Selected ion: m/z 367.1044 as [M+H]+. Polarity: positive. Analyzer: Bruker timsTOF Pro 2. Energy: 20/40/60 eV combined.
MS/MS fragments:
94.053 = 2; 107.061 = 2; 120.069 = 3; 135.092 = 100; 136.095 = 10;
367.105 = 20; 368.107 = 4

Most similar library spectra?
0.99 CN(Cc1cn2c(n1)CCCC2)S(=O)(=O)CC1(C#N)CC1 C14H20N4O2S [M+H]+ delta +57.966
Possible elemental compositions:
C18H20ClFN2OS (+0.6 ppm), C16H16F2N4O2S (+2.5 ppm), C13H15ClN8O3 (+4.3 ppm), C18H19FO5S (+9.3 ppm), C16H21F3O2S2 (+9.9 ppm); 139 CHNOPSFCl formulas within 10 ppm
Based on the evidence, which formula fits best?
C16H16F2N4O2S
What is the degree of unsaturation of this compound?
10
Structure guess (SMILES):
CN(Cc1cn2c(n1)CCCC2)S(=O)(=O)c1c(F)cc(C#N)cc1F
